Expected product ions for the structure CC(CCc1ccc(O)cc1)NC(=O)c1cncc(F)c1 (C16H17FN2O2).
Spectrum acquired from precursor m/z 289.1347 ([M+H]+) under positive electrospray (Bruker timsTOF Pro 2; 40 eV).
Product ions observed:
77.0383 (5)
78.0335 (2)
96.0244 (13)
98.0400 (56)
107.0492 (100)
124.0197 (18)
126.0354 (12)
141.0463 (63)
